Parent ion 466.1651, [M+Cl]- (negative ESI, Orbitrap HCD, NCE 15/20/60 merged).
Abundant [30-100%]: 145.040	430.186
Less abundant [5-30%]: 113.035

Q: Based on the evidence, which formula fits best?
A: C24H25N5O3
Q: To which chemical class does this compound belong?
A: Organic acids and derivatives / Carboxylic acids and derivatives
Q: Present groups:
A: amide, benzene ring, indole, pyrimidine
Q: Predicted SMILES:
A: c1ccc2ncn(C(C)C(=O)NC(C)C(=O)NCCc3c[nH]c4ccccc34)c(=O)c2c1
